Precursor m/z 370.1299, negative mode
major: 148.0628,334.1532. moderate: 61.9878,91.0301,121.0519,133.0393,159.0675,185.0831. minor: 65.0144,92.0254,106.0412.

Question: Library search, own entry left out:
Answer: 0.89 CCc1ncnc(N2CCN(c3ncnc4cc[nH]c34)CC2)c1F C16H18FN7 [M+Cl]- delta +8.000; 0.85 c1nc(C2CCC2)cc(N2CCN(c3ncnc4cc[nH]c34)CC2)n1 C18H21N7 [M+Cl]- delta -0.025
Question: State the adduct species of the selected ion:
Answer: [M+Cl]-
Question: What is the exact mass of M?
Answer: 335.1607
Question: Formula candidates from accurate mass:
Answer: C16H17N9 (-0.6 ppm), C15H27ClFN3S (+2.0 ppm), C14H26ClN3O4 (-2.0 ppm), C13H18FN9O (-4.0 ppm); 15 CHNOPSFCl formulas within 5 ppm
Question: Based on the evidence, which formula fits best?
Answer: C16H17N9
Question: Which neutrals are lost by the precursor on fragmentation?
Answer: ClH (hydrogen chloride) to 334.1532
Question: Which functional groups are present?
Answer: piperazine, imidazole, pyrimidine
Question: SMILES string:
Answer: Cn1cnc2c(N3CCN(c4ncnc5cc[nH]c45)CC3)ncnc21
Question: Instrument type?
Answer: Orbitrap ID-X, MSn scans merged into one pseudo-MS2
Question: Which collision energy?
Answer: merged NCE 15/20/40/60
